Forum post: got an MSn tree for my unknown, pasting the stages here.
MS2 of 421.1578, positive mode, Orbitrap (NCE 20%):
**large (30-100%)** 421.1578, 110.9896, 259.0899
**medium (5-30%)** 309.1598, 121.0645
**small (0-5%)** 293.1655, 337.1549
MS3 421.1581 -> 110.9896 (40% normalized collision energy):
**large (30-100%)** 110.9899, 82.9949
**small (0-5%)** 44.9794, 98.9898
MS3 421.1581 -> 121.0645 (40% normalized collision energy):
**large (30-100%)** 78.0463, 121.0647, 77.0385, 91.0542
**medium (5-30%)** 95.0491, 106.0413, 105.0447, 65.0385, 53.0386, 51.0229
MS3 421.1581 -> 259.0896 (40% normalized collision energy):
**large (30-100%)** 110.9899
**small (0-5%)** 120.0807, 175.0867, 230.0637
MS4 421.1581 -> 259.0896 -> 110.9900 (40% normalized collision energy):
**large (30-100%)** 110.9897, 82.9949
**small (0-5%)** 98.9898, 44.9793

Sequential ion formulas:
C24H25N2O3S+ -(C19H22N2O2)-> C5H3OS+
C24H25N2O3S+ -(C16H16N2O2S)-> C8H9O+
C24H25N2O3S+ -(C10H10O2)-> C14H15N2OS+ -(C9H12N2)-> C5H3OS+
What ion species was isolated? [M+H]+
Formula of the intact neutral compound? C24H24N2O3S
Structure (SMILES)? COc1ccc(CCC(=O)Nc2ccc3c(c2)CN(C(=O)c2cccs2)CC3)cc1
